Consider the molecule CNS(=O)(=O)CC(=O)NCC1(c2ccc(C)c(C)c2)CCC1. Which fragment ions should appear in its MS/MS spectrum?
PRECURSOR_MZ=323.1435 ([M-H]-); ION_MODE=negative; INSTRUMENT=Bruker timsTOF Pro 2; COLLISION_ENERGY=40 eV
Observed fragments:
108.0128:100 92.9892:70 78.9864:37 63.9632:7
